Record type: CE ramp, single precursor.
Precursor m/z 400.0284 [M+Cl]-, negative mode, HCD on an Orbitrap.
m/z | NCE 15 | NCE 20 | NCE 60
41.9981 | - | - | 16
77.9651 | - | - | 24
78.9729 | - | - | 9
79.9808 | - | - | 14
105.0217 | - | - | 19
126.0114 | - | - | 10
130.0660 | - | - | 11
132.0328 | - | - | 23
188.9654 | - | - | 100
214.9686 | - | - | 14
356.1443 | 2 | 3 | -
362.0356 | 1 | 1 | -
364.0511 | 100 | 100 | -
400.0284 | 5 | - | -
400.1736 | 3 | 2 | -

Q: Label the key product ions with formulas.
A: 364.0511 C16H15ClN3O3S-, 214.9686 C7H4ClN2O2S-, 130.0660 C9H8N-, 126.0114 C6H5ClN-, 79.9808 H2NO2S-, 77.9651 NO2S-, 41.9981 CNO-
Q: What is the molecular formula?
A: C16H16ClN3O3S
Q: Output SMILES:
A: c1cc(C(=O)NN2c3ccccc3CC2C)cc(S(N)(=O)=O)c1Cl
Q: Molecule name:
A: Indapamide
